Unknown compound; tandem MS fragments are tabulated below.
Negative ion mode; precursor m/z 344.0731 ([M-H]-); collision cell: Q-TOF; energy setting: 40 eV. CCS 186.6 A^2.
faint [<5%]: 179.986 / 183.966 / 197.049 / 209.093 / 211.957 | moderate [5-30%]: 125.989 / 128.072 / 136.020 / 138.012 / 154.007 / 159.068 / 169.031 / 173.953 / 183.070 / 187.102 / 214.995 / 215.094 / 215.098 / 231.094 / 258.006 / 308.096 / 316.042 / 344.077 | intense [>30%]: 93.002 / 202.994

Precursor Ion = C15H19ClNO4S-
Formula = C15H20ClNO4S
Groups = amide, methoxy, benzene ring, aryl chloride
Smiles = CCS(=O)(=O)c1cc(Cl)cc(CNC(=O)C2(OC)CCC2)c1
